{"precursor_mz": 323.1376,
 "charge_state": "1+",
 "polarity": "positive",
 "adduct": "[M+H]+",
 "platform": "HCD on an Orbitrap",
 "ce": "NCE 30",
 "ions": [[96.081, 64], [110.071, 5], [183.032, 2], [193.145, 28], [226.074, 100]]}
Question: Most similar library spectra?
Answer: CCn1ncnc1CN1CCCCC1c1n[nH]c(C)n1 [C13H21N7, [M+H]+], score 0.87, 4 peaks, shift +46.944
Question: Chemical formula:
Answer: C14H19ClN6O
Question: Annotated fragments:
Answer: 226.074 C10H13ClN3O+, 193.145 C10H17N4+, 110.071 C5H8N3+, 96.081 C6H10N+
Question: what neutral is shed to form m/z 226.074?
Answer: C4H7N3
Question: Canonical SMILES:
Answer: Cc1nnc(CN2CCC(Oc3ncc(Cl)cn3)CC2)n1C
